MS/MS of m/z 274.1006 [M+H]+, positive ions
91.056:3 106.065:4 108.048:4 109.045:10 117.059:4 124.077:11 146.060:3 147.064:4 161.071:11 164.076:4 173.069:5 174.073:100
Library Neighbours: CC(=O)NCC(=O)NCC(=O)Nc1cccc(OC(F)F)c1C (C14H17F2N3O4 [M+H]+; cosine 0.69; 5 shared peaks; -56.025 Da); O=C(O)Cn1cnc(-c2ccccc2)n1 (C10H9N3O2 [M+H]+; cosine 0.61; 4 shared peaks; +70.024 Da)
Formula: C11H13F2N3O3
Groups: amide, urea, benzene ring
Smiles: Cc1c(NC(=O)CNC(N)=O)cccc1OC(F)F
Instrument: Bruker timsTOF Pro 2
Collision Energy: 40 eV
Ccs: 222.1
